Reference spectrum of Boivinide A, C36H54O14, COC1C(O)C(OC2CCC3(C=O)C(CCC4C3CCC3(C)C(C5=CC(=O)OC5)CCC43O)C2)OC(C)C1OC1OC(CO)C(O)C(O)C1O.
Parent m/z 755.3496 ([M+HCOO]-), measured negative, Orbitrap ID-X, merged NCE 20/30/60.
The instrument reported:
mass 59.0135 int 63 / mass 71.0135 int 92 / mass 73.0291 int 23 / mass 85.0292 int 37 / mass 89.0241 int 85 / mass 101.0241 int 78 / mass 113.0241 int 63 / mass 119.0346 int 40 / mass 127.0397 int 42 / mass 143.0346 int 20 / mass 145.0503 int 40 / mass 159.0296 int 19 / mass 161.0452 int 99 / mass 179.0556 int 100 / mass 547.2890 int 17 / mass 755.3480 int 13
